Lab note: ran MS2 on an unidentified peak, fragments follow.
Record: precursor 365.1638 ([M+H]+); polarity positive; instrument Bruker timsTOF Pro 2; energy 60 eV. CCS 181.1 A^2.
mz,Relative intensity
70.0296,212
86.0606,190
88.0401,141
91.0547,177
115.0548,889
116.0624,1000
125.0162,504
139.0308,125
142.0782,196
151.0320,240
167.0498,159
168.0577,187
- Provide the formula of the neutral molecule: C19H25ClN2O3
- SMILES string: C=CC1OCCC1CNC(=O)N1CCOC(c2cccc(Cl)c2)C1C
